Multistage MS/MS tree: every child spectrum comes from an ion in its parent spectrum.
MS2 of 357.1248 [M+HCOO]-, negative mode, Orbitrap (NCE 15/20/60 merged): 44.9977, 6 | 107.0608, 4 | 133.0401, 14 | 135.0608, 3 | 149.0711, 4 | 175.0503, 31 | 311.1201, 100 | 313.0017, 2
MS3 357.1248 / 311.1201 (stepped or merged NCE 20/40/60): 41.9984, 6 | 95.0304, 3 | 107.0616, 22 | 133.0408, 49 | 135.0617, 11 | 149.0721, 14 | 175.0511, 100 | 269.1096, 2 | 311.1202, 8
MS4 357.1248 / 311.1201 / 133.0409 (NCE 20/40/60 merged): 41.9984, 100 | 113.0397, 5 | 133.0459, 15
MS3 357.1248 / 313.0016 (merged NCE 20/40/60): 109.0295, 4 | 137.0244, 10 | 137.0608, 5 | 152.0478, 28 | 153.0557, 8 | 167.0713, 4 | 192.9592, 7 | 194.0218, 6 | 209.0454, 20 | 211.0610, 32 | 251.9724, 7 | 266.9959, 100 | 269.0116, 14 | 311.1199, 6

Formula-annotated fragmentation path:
C19H18FN2O4-, minus CH2O2 gives C18H16FN2O2-, minus C11H11FO gives C7H5N2O-
FORMULA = C18H17FN2O2
SMILES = CC(=O)Nc1cccc(NC(=O)C2(c3ccc(F)cc3)CC2)c1
